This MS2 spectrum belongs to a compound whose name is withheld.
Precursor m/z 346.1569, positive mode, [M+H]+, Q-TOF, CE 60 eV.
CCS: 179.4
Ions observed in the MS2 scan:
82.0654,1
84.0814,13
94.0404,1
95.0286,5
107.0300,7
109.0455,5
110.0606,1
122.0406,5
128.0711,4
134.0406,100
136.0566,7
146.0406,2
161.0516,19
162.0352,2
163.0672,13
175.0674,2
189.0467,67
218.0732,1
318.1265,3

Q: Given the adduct [M+H]+, what is the neutral mass? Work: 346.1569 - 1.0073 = 345.1496 Da.
10 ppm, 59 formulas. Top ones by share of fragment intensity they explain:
C11H20FN9OS +0.2 ppm, 67%
C18H20FN3O3 +2.2 ppm, 95%
C16H22F3N3S +2.8 ppm, 67%
C12H21FN7O2P +5.2 ppm, 70%
Record: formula C18H20FN3O3; mass accuracy +2.2 ppm; RDBE 10; chosen by fragment support.
Fragment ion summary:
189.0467 C10H6FN2O+, loss of C8H15NO2
163.0672 C9H8FN2+, loss of C9H13NO3
161.0516 C9H6FN2+, loss of C9H15NO3
109.0455 C7H6F+, loss of C11H15N3O3; fluorobenzyl
84.0814 C5H10N+, loss of C13H11FN2O3; tetrahydropyridinium (piperidine type)
For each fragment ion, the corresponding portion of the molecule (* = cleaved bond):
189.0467 *C(=O)c1cncn1-c1ccc(F)cc1
163.0672 *c1cncn1-c1ccc(F)cc1
161.0516 *c1cncn1-c1ccc(F)cc1
84.0814 *C1CCCN(*)C1
The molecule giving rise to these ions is CCOC(=O)C1CCCN(C(=O)c2cncn2-c2ccc(F)cc2)C1 (C18H20FN3O3).
Note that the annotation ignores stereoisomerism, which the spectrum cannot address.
